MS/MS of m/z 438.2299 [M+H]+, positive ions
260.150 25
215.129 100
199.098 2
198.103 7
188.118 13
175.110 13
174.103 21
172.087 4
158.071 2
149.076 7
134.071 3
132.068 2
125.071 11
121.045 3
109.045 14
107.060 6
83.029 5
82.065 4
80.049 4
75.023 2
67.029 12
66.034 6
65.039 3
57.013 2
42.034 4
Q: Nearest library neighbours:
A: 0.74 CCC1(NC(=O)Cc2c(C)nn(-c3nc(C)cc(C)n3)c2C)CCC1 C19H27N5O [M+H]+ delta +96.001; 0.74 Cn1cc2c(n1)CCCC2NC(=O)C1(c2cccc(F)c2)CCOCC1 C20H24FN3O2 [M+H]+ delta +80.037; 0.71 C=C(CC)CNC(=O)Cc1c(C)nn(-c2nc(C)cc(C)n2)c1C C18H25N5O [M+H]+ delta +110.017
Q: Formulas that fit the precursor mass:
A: C24H28FN5O2 (-0.2 ppm), C20H33F2NO7 (+0.3 ppm), C16H32FN7O4S (+1.3 ppm); 49 CHNOPSFCl formulas within 5 ppm
Q: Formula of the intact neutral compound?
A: C24H28FN5O2
Q: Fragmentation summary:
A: 260.150 C13H18N5O+; 215.129 C12H15N4+; 198.103 C12H12N3+; 188.118 C11H14N3+; 149.076 C10H10F+; 109.045 C7H6F+; 107.060 C6H7N2+; 42.034 C2H4N+
Q: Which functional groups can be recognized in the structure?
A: amide, benzene ring, pyrazole, pyrimidine, aryl fluoride
Q: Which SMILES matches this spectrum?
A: Cc1cc(C)nc(-n2nc(C)c(CC(=O)NC3(c4ccc(F)cc4)CCOCC3)c2C)n1
Q: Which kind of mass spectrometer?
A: Orbitrap ID-X, MSn scans merged into one pseudo-MS2
Q: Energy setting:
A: merged NCE 20/30/40/60
